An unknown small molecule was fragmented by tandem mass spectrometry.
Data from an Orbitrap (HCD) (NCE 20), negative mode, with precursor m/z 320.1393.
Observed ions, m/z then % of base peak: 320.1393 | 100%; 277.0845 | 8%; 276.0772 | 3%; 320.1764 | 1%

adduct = [M-H]-
precursor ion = C19H18N3O2-
formula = C19H19N3O2
rdbe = 12
smiles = CC(C)Oc1ccc(C(=O)Nc2cccc(-c3ccn[nH]3)c2)cc1
